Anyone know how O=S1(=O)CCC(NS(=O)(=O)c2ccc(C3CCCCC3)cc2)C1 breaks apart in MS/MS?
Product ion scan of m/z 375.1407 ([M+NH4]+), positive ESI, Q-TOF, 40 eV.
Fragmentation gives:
mass/charge,Relative intensity,assignment
223.0784,212,C12H15O2S+
187.1236,586,
177.1273,28,
159.1176,1000,C12H15+
135.0914,36,
131.0860,95,C10H11+
117.0702,143,C9H9+
105.0704,105,C8H9+
93.0707,26,
91.0545,383,C7H7+
81.0700,32,C6H9+
79.0538,28,C6H7+
CCS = 197.5
